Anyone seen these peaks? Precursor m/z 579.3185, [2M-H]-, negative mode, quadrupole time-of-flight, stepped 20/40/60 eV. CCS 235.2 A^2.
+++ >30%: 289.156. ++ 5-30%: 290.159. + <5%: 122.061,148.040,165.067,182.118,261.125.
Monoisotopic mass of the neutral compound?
290.1630
Suggest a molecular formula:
C16H22N2O3
Write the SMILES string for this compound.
O=C(CCc1ccc(=O)[nH]c1)N1CCC(O)C12CCCC2
